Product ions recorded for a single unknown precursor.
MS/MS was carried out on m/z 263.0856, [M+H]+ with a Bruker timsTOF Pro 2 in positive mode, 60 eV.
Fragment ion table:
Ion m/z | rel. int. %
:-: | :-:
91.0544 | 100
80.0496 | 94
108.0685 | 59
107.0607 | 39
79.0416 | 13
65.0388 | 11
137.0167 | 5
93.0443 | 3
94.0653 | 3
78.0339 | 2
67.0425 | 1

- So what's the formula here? C13H14N2O2S
- Output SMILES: c1cccc(CS(=O)(=O)Nc2cnccc2C)c1
- Name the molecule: N-(4-methylpyridin-3-yl)-1-phenylmethanesulfonamide
